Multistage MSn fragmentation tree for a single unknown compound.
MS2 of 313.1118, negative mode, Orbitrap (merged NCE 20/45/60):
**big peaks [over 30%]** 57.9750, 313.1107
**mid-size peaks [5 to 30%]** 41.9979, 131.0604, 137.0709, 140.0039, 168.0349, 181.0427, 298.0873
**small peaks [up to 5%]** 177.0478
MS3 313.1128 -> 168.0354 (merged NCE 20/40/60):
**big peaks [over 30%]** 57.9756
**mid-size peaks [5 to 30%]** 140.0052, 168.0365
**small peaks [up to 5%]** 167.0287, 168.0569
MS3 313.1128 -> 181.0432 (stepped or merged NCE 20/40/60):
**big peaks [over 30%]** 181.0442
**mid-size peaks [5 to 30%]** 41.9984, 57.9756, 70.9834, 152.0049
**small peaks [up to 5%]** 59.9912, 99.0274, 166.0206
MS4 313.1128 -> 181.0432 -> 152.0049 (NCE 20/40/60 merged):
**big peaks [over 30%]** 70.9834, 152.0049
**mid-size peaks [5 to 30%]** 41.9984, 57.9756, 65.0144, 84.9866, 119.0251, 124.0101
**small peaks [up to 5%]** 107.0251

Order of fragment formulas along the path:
C16H17N4OS- -(C9H9N2)-> C7H8N2OS-
C16H17N4OS- -(C8H8N2)-> C8H9N2OS- -(C2H5)-> C6H4N2OS-
Adduct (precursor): [M-H]-. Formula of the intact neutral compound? C16H18N4OS. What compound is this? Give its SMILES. CCCc1cc(=O)nc(SCc2nc3ccccc3n2C)[nH]1.
